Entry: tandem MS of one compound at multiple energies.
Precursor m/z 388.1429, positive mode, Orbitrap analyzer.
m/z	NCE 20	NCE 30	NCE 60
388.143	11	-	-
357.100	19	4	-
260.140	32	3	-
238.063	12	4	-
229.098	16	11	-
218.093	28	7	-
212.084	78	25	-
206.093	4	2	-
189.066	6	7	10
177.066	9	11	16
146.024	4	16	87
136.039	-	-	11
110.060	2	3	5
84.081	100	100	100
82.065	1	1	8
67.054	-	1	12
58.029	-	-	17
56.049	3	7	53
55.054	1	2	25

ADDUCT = [M+H]+
FRAGMENTS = 357.100 C19H18ClN2O3+, 260.140 C14H18N3O2+, 238.063 C12H13ClNO2+, 229.098 C13H13N2O2+, 218.093 C11H12N3O2+, 212.084 C11H15ClNO+, 177.066 C9H9N2O2+, 146.024 C8H4NO2+
FORMULA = C20H22ClN3O3
CLASS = N-phenylureas
SMILES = CNC(=O)c1cccc(NC(=O)N2CCC(Oc3ccccc3Cl)CC2)c1
